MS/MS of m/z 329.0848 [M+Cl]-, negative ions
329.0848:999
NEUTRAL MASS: 294.1150
FORMULA: C13H18N4O2S
INSTRUMENT: Orbitrap ID-X
COLLISION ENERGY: NCE 15/20/60 merged
